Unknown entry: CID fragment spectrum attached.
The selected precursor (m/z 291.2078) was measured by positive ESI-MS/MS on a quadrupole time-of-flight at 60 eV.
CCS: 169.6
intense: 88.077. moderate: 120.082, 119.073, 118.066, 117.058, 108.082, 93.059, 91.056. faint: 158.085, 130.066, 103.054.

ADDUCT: [M+H]+
FORMULA: C17H26N2O2
GROUPS: amide; methoxy; tertiary amine; benzene ring
SMILES: COCCN(CC(=O)Nc1ccccc1C)C1CCCC1
NAME: 2-[cyclopentyl(2-methoxyethyl)amino]-N-(2-methylphenyl)acetamide
